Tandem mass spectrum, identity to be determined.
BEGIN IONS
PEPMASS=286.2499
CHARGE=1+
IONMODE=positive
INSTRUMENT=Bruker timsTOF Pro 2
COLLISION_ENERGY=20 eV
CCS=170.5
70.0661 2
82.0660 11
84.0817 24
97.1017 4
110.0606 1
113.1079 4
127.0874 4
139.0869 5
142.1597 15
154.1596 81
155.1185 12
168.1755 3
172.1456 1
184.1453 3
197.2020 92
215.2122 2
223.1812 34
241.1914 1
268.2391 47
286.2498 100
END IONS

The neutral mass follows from [M+H]+ as 286.2499 - 1.0073 = 285.2426 Da.
Which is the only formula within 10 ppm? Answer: C15H31N3O2 (+3.5 ppm, RDBE 2).
Major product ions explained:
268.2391 C15H30N3O+, loss of water (H2O)
223.1812 C13H23N2O+, loss of C2H9NO
197.2020 C12H25N2+, loss of C3H7NO2
155.1185 C8H15N2O+, loss of C7H17NO
154.1596 C10H20N+, loss of C5H12N2O2
142.1597 C9H20N+, loss of C6H12N2O2
139.0869 C7H11N2O+, loss of C8H21NO
84.0817 C5H10N+, loss of C10H22N2O2; tetrahydropyridinium (piperidine type)
82.0660 C5H8N+, loss of C10H24N2O2
Which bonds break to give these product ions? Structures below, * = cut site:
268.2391 *C(C)(CNC1CCN(C(=O)NCC)CC1)C(C)CC
223.1812 *C(=O)N1CCC(NCC(*)(C)C(C)CC)CC1
197.2020 *N1CCC(NCC(*)(C)C(C)CC)CC1
155.1185 *C1CCN(C(=O)NCC)CC1
Hence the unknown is C(C)C(C)C(C)(O)CNC1CCN(C(=O)NCC)CC1, corresponding to C15H31N3O2.
